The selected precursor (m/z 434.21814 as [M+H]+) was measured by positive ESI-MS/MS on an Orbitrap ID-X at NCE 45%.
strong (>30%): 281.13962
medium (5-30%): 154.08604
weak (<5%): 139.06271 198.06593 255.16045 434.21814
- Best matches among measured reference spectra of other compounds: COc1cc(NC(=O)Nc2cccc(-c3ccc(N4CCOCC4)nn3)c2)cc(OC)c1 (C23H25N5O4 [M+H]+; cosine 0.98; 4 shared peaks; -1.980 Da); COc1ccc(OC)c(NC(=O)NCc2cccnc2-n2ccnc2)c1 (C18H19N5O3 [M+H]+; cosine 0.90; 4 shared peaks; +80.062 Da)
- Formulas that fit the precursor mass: C24H35NO2S2 (-0.1 ppm), C16H28F5N5O3 (-0.8 ppm), C24H27N5O3 (-1.2 ppm), C19H36ClN5S2 (+1.8 ppm); 55 CHNOPSFCl formulas within 5 ppm
- Molecular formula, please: C24H27N5O3
- Compound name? 3-(2,4-DIMETHOXYPHENYL)-1-{3-[6-(PIPERIDIN-1-YL)PYRIDAZIN-3-YL]PHENYL}UREA
- Structural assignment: c1cc(NC(=O)Nc2ccc(OC)cc2OC)cc(-c2ccc(N3CCCCC3)nn2)c1
